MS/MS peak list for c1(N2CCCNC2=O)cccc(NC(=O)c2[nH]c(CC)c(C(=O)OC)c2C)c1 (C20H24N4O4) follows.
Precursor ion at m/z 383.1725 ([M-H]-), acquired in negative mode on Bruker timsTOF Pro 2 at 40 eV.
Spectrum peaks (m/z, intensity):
- major, over 30%: 166.0879 [C9H12NO2-], 383.1730 [C20H23N4O4-], 312.1363 [C17H18N3O3-]
- moderate, 5 to 30%: 326.1514 [C18H20N3O3-], 151.0639, 323.1514 [C18H19N4O2-], 299.1278, 190.0983 [C10H12N3O-]
CCS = 206.8
